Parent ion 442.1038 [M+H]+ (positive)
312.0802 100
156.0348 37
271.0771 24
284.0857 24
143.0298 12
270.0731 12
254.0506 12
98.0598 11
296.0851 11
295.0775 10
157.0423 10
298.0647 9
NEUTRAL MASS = 441.0959
FORMULA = C22H17F2N3O3S
GROUPS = amide, benzene ring, thiazole, pyrimidine, aryl fluoride
SMILES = Fc1ccc(OCC(=O)Nc2cccc(-c3csc4nc(C)c(C)c(=O)n34)c2)c(F)c1
INSTRUMENT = Orbitrap ID-X
COLLISION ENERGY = 45% (normalized)
